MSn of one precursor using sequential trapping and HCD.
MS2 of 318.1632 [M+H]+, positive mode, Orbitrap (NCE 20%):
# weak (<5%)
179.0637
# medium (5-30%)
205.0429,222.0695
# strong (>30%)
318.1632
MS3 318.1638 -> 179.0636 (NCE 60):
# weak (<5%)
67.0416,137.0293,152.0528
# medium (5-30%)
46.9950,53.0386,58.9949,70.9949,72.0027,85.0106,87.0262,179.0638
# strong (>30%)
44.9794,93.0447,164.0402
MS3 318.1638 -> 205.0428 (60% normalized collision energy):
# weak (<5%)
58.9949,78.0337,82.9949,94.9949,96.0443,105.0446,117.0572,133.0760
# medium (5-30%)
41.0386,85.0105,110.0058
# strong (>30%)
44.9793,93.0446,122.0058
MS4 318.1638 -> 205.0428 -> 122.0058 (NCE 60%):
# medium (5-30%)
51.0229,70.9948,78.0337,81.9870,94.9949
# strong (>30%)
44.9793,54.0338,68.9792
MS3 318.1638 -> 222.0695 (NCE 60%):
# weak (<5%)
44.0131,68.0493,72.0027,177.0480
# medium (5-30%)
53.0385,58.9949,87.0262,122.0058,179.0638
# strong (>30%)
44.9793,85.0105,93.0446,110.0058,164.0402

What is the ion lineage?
C17H24N3OS+ -(C8H13NO)-> C9H11N2S+
C17H24N3OS+ -(C7H15N)-> C10H9N2OS+ -(C4H5NO)-> C6H4NS+
C17H24N3OS+ -(C7H12)-> C10H12N3OS+
{"formula": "C17H23N3OS", "name": "4-ETHYL-N-(4-METHYLCYCLOHEXYL)-2-(1H-PYRROL-1-YL)-1,3-THIAZOLE-5-CARBOXAMIDE", "smiles": "CCc1nc(-n2cccc2)sc1C(=O)NC1CCC(C)CC1"}
